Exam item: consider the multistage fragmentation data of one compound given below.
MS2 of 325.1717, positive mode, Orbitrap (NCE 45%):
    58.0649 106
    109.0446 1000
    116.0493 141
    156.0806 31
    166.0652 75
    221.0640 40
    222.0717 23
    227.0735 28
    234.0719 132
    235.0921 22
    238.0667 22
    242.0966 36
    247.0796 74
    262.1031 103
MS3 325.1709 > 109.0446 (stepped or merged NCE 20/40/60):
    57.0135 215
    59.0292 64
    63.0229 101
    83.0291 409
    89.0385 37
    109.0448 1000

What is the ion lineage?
C20H22FN2O+ -(C13H16N2O)-> C7H6F+
adduct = [M+H]+
formula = C20H21FN2O
class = Phenylbutylamines
smiles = CN(C)CCCC1(c2ccc(F)cc2)OCc2cc(C#N)ccc21
name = Escitalopram
